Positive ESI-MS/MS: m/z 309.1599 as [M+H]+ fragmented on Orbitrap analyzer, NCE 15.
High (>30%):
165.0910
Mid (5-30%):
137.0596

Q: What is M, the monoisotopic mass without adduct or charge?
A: 308.1525
Q: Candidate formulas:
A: C10H22FN6O2P (+0.1 ppm), C19H20N2O2 (+0.5 ppm), C11H21F5N2O2 (+1.0 ppm); 14 CHNOPSFCl formulas within 5 ppm
Q: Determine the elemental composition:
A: C19H20N2O2
Q: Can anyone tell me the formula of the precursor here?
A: C19H21N2O2+
Q: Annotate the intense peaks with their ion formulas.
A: 165.0910 C10H13O2+; 137.0596 C8H9O2+
Q: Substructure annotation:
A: methoxy, aniline nitrogen, benzene ring, pyridine
Q: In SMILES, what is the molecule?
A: CCOc1ccc(CNc2cccc3cccnc23)cc1OC
